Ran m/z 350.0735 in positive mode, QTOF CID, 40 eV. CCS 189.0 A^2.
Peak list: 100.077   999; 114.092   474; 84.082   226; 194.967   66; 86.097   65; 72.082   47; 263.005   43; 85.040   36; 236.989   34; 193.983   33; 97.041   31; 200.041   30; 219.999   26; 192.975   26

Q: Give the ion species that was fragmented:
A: [M+H]+
Q: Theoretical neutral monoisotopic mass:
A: 349.0652
Q: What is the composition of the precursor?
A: C16H17ClN3O2S+
Q: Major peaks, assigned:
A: 263.005 C12H8ClN2OS+, 236.989 C10H6ClN2OS+, 114.092 C6H12NO+, 100.077 C5H10NO+, 86.097 C5H12N+, 85.040 C3H5N2O+, 84.082 C5H10N+, 72.082 C4H10N+
Q: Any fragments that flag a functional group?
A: 100.077 = methylene-morpholinium
Q: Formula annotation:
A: C16H16ClN3O2S
Q: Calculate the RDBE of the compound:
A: 10
Q: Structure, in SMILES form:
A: CCN1CCOC(c2nnc(-c3sc4ccccc4c3Cl)o2)C1
